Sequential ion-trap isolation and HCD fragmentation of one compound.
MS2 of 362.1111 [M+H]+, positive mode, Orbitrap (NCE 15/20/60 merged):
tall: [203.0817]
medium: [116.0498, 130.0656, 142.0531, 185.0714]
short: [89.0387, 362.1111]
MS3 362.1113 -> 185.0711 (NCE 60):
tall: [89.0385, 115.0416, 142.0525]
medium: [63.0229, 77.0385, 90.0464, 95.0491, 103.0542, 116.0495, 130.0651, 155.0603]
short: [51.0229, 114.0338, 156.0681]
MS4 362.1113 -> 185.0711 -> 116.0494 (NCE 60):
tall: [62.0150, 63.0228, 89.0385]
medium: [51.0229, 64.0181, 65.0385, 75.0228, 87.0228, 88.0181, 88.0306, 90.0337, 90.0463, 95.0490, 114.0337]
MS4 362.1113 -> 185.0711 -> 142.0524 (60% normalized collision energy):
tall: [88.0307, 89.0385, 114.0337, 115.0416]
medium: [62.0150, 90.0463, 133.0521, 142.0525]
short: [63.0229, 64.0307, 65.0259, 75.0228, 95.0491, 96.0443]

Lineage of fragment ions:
C18H15F3N3O2+ -(C7H6F3NO)-> C11H9N2O+ -(C2H3O)-> C9H6N2+
What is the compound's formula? C18H14F3N3O2. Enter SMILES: c1c(NC(=O)c2cc(C)n(-c3ccccc3)n2)ccc(OC(F)F)c1F.
